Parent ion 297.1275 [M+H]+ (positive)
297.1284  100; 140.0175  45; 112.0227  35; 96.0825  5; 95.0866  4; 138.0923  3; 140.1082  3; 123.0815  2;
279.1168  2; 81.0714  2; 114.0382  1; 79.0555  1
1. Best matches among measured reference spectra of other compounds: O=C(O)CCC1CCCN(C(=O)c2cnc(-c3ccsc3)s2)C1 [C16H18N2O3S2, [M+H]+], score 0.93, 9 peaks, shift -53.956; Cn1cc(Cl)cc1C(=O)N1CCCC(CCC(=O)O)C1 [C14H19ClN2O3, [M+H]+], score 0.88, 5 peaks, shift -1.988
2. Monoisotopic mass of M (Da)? 296.1195
3. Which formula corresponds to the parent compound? C14H20N2O3S
4. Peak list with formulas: 140.0175 C6H6NOS+, 112.0227 C5H6NS+, 96.0825 C6H10N+, 95.0866 C7H11+
5. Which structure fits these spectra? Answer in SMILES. C(C)c1ncc(C(=O)N2CCCC(CCC(=O)O)C2)s1
6. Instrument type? Bruker timsTOF Pro 2
7. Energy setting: stepped 20/40/60 eV
8. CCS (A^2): 168.2
